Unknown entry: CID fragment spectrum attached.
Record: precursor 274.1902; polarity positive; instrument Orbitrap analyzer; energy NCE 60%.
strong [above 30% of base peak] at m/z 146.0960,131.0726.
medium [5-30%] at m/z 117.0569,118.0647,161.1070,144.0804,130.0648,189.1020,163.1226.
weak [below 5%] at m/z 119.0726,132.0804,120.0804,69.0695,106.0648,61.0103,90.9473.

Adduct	[M+H]+
Formula	C16H23N3O
Smiles	O=C(NC1CCCC1)N1CCC(c2ccccn2)CC1
